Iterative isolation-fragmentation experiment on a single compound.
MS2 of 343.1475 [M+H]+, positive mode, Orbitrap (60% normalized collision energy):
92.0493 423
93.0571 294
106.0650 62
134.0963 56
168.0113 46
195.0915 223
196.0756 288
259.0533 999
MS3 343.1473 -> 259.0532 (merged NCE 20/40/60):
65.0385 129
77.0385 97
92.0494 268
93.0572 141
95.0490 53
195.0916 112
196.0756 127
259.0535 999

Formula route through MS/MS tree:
C19H23N2O2S+ -(C6H12)-> C13H11N2O2S+
{"formula": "C19H22N2O2S", "smiles": "c1cc(C(C)C)c(NC2=NS(=O)(=O)c3ccccc32)c(C(C)C)c1"}
